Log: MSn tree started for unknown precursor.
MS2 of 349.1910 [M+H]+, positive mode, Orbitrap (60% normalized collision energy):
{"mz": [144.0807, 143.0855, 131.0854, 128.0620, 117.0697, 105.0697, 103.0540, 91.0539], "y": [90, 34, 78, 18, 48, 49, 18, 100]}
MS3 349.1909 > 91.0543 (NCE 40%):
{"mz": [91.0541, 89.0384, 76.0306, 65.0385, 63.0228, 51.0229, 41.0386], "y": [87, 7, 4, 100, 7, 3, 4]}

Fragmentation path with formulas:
C22H25N2O2+ -(C15H18N2O2)-> C7H7+
Formula	C22H24N2O2
Class	Organoheterocyclic compounds > Indoles and derivatives > Indoles
Smiles	c12ccccc1[nH]cc2CCNC(=O)C1(c2ccccc2)CCOCC1
